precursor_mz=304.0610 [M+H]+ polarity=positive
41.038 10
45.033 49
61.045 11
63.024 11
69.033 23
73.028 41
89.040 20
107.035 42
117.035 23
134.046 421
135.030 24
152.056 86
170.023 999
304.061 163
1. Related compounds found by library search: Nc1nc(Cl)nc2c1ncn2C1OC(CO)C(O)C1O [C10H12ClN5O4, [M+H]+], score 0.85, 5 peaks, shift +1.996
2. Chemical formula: C10H11ClFN5O3
3. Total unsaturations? 7
4. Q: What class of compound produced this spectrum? Purine 2-deoxyribonucleosides
5. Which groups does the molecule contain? alcohol; imidazole; pyrimidine; aryl chloride
6. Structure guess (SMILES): Nc1nc(Cl)nc2c1ncn2C1OC(CO)C(O)C1F
7. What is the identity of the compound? Clofarabine
8. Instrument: Orbitrap ID-X
9. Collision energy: stepped or merged NCE 20/30/60
